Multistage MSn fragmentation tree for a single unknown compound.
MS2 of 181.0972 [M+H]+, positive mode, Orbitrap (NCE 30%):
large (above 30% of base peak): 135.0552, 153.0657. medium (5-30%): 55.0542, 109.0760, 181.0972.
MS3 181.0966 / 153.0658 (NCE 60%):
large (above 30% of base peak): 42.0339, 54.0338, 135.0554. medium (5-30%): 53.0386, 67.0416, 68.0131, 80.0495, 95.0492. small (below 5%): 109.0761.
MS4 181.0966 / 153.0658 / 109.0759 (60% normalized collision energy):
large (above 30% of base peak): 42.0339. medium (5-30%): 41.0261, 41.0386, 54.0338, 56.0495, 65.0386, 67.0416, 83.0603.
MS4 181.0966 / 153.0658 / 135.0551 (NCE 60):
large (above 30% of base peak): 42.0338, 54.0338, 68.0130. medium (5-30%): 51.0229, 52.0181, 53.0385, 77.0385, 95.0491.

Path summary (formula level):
C9H13N2O2+, minus C2H4 gives C7H9N2O2+, minus CO2 gives C6H9N2+
C9H13N2O2+, minus C2H4 gives C7H9N2O2+, minus H2O gives C7H7N2O+
From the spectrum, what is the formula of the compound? C9H12N2O2. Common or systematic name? 3-cyclobutyl-1-methyl-1H-pyrazole-4-carboxylic acid. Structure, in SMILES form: Cn1cc(C(=O)O)c(C2CCC2)n1.
